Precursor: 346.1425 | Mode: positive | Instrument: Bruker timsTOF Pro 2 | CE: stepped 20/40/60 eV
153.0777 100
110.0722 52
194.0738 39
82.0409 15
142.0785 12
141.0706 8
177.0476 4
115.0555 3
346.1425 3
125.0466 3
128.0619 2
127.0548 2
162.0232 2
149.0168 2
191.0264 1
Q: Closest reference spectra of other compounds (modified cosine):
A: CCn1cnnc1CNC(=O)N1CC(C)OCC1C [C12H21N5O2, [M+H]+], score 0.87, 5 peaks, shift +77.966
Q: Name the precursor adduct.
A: [M+H]+
Q: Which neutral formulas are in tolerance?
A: C17H20ClN5O (-1.2 ppm), C12H22F3N3O3S (+5.3 ppm), C17H25ClFNOS (+6.6 ppm), C8H21F2N9S2 (+6.6 ppm); 62 CHNOPSFCl formulas within 10 ppm
Q: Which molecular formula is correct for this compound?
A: C17H20ClN5O
Q: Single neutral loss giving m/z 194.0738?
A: C6H8N4O
Q: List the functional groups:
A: urea, benzene ring, aryl chloride
Q: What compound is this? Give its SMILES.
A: CCn1ncnc1CNC(=O)N1CC=C(c2cccc(Cl)c2)CC1
